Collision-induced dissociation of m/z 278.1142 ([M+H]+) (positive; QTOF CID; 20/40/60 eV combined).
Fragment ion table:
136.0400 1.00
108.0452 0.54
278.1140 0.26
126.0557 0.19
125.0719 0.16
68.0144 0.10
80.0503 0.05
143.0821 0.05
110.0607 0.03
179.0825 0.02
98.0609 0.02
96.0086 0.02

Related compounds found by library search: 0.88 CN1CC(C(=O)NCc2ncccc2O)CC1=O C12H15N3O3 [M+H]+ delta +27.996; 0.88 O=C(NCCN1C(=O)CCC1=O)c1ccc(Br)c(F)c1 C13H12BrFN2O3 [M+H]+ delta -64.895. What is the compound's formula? C13H15N3O4. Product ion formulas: 143.0821 C6H11N2O2+; 136.0400 C7H6NO2+; 126.0557 C6H8NO2+; 125.0719 C6H9N2O+; 110.0607 C6H8NO+; 108.0452 C6H6NO+; 80.0503 C5H6N+; 68.0144 C3H2NO+. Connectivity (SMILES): O=C(NCCN1C(=O)CCC1=O)c1conc1C1CC1.
